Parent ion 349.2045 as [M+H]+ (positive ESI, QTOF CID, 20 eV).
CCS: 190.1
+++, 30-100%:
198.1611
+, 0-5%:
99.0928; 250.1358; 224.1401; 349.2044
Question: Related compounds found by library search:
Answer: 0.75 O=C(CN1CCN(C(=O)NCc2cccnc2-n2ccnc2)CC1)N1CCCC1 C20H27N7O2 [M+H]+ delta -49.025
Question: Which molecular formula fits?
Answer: C18H25FN4O2
Question: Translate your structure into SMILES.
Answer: O=C(CN1CCN(C(=O)NCc2ccc(F)cc2)CC1)N1CCCC1
